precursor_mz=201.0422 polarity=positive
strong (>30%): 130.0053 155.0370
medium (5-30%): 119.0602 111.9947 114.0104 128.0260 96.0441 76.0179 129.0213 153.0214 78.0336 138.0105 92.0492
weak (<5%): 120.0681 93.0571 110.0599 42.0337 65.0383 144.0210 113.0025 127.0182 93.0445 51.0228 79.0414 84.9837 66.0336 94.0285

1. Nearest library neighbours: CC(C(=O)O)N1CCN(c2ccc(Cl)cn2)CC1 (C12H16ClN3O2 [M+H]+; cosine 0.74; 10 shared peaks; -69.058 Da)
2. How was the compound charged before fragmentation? [M+H]+
3. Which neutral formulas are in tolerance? C8H9ClN2O2 (-1.7 ppm), C6H5FN4O3 (+1.8 ppm), C5H12O6S (-2.7 ppm); 6 CHNOPSFCl formulas within 5 ppm
4. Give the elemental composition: C8H9ClN2O2
5. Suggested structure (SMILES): C(=O)(O)CN(C)c1ccc(Cl)cn1
6. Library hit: 2-[(5-chloropyridin-2-yl)(methyl)amino]acetic acid
7. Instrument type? Orbitrap ID-X
8. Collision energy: NCE 60%
